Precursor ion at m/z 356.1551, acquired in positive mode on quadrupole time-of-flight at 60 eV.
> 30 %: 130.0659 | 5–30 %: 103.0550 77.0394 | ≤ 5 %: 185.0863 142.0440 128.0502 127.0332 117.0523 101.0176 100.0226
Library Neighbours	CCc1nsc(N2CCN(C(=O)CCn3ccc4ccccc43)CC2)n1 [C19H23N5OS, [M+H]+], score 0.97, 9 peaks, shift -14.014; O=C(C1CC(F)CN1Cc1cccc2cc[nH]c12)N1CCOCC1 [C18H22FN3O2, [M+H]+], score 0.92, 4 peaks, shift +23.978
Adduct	[M+H]+
Formula	C18H21N5OS
Diagnostic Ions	77.0394 = phenyl
Name	3-(1H-indol-1-yl)-1-[4-(3-methyl-1,2,4-thiadiazol-5-yl)piperazin-1-yl]propan-1-one
Smiles	N1(c2nc(C)ns2)CCN(C(=O)CCn2ccc3ccccc32)CC1
